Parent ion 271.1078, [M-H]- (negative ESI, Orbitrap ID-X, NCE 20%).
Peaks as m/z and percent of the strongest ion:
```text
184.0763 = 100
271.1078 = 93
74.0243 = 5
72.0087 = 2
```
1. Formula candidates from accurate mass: C12H20ClF3O (-1.5 ppm), C15H16N2O3 (-3.7 ppm), C8H21N2O6P (+5.0 ppm); 14 CHNOPSFCl formulas within 5 ppm
2. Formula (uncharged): C15H16N2O3
3. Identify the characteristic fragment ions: 74.0243 = glycinate
4. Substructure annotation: carboxylic acid, ketone, primary amine, aniline nitrogen, benzene ring
5. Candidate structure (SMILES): CC(=O)c1ccc2cc(NCC(N)C(=O)O)ccc2c1
6. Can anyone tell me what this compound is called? L-ANAP
